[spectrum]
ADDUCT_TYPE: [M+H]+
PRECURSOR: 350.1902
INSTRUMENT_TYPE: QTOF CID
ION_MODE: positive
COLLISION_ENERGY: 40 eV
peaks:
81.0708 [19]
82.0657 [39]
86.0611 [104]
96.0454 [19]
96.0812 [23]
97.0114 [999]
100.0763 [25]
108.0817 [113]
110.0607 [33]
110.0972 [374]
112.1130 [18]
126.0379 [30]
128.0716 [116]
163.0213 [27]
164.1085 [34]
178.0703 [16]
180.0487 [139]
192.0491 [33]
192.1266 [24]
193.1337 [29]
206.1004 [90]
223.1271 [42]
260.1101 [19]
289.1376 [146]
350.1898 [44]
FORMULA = C18H27N3O2S
SMILES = O=C(CC1CNCCO1)N(Cc1ccsc1)C1CC12CCNCC2
